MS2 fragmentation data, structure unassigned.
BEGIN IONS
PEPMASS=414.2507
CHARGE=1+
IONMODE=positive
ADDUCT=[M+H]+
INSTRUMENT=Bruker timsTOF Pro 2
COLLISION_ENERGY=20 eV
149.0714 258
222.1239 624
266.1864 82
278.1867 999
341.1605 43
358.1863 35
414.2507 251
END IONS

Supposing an [M+H]+ ion, M works out to 414.2507 - 1.0073 = 413.2434 Da.
Candidate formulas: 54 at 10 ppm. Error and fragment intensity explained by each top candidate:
C22H31N5O3 +1.8 ppm, 100%
C20H36N3O4P -2.2 ppm, 100%
C20H33F2N5S +2.3 ppm, 100%
C21H36ClN3O3 -2.7 ppm, 100%
C17H32ClN9O +3.8 ppm, 100%
Fragment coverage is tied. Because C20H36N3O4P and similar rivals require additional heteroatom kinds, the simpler C22H31N5O3 is chosen (+1.8 ppm; RDBE 10).
Key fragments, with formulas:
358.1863 C18H24N5O3+, loss of butene (C4H8)
341.1605 C18H21N4O3+, loss of C4H11N
278.1867 C15H24N3O2+, loss of C7H8N2O
266.1864 C14H24N3O2+, loss of C8H8N2O
222.1239 C11H16N3O2+, loss of C11H16N2O
149.0714 C8H9N2O+, loss of C14H23N3O2
Answer: C22H31N5O3, COCCn1cc(C2C(CNC(=O)c3cccc(C)n3)CC(=O)N2C(C)(C)C)cn1
